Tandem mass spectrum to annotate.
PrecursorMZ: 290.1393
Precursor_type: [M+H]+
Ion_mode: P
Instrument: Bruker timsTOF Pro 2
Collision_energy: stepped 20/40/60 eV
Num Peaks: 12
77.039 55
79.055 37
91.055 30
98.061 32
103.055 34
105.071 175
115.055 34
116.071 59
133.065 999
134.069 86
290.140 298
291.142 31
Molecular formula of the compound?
C16H19NO4
Which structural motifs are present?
carboxylic acid; amide; benzene ring; pyrrolidine
Which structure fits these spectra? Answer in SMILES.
O=C(O)C1CCN(C(=O)CC2OCCc3ccccc32)C1
Annotated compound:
1-[2-(3,4-dihydro-1H-2-benzopyran-1-yl)acetyl]pyrrolidine-3-carboxylic acid
